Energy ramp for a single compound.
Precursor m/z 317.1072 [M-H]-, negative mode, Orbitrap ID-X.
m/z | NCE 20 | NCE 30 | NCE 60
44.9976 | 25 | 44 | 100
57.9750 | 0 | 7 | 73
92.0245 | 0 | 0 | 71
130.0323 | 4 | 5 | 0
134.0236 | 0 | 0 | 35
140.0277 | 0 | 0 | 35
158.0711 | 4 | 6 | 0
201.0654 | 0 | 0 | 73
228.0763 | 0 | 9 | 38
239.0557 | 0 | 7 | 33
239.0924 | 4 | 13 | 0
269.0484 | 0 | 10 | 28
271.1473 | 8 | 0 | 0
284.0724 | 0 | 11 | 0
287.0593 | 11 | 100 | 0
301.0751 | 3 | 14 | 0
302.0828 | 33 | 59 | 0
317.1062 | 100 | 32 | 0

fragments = 302.0828 C14H14N4O2S-, 301.0751 C14H13N4O2S-, 287.0593 C13H11N4O2S-, 284.0724 C14H12N4OS-, 269.0484 C13H9N4OS-, 239.0924 C13H11N4O-, 140.0277 C5H6N3S-
formula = C15H18N4O2S
name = N-(4-methoxy-3-{[5-methyl-2-(methylsulfanyl)pyrimidin-4-yl]amino}phenyl)acetamide
smiles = COc1ccc(NC(C)=O)cc1Nc1nc(SC)ncc1C
